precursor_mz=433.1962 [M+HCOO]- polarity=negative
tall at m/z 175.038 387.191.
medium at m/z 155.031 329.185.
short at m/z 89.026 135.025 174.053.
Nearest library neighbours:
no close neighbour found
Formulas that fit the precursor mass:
C19H27F3N2O3 (+1.6 ppm), C16H32Cl2F2N4 (+2.0 ppm), C17H27ClF2N6 (+6.7 ppm), C10H29FN10OS2 (+7.4 ppm); 80 CHNOPSFCl formulas within 10 ppm
Which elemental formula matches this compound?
C19H27F3N2O3
Peak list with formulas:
387.191 C19H26F3N2O3-; 329.185 C17H24F3N2O-; 175.038 C8H6F3O-; 174.053 C8H7F3N-; 155.031 C8H5F2O-
Count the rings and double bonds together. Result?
6
What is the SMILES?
Cc1cc(C(F)(F)F)ccc1OCC(=O)NCC1CN(CC(C)C)CCO1
MS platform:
Bruker timsTOF Pro 2
Collision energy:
20/40/60 eV combined
Collision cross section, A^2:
200.5
